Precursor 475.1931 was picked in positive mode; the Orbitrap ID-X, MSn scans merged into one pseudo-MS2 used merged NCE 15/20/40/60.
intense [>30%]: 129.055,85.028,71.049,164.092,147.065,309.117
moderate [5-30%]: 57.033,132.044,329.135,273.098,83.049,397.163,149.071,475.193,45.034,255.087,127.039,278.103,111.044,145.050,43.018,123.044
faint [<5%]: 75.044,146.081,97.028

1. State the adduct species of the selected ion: [M+NH4]+
2. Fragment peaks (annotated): 309.117 C12H21O9+, 273.098 C12H17O7+, 147.065 C6H11O4+, 132.044 C8H6NO+, 129.055 C6H9O3+, 85.028 C4H5O2+, 71.049 C4H7O+, 57.033 C3H5O+
3. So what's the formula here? C20H27NO11
4. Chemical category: Carbohydrates and carbohydrate conjugates
5. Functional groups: phenol, alcohol, nitrile, glycoside, benzene ring
6. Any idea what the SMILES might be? CC1OC(OC2C(OC(C#N)c3ccc(O)cc3)OC(CO)C(O)C2O)C(O)C(O)C1O
